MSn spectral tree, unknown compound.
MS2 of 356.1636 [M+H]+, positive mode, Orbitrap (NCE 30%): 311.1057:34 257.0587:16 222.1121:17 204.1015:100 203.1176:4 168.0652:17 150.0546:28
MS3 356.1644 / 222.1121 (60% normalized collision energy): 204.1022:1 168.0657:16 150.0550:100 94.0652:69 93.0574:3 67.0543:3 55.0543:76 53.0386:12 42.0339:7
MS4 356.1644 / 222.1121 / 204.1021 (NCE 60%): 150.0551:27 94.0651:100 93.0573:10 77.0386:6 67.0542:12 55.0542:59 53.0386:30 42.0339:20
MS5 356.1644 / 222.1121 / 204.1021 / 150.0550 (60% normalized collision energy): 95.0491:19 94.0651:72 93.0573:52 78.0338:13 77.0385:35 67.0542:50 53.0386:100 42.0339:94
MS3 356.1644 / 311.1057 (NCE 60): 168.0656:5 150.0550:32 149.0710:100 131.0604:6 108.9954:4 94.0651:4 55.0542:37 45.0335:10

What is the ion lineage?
C16H26N3O4S+, minus C2H7N gives C14H19N2O4S+
- Formula: C16H25N3O4S
- SMILES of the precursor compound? Cc1cc(C)n(CC2CC2)c(=O)c1C(=O)NCCS(=O)(=O)N(C)C
- Which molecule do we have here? 1-(cyclopropylmethyl)-N-[2-(dimethylsulfamoyl)ethyl]-4,6-dimethyl-2-oxo-1,2-dihydropyridine-3-carboxamide
